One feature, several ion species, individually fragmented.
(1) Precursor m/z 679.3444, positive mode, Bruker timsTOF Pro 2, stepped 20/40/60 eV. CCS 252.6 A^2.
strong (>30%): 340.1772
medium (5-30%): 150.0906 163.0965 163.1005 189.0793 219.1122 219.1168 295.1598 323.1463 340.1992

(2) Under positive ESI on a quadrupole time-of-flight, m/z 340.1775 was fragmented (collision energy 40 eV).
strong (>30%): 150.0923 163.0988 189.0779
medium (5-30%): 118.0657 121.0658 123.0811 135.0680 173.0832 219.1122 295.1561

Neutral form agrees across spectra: 339.1686 from 679.3444 as [2M+H]+, 339.1702 from 340.1775 as [M+H]+.
1. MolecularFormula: C18H21N5O2
2. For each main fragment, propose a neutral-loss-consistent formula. from the [M+H]+ precursor, 295.1561 C17H19N4O+; 189.0779 C9H9N4O+; 163.0988 C8H11N4+; 150.0923 C9H12NO+; 118.0657 C8H8N+
3. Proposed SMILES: c1c(CC(N)C(=O)Nc2cnc3c(c2)c(C)nn3C)cccc1OC
4. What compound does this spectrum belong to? 2-amino-N-{1,3-dimethyl-1H-pyrazolo[3,4-b]pyridin-5-yl}-3-(3-methoxyphenyl)propanamide
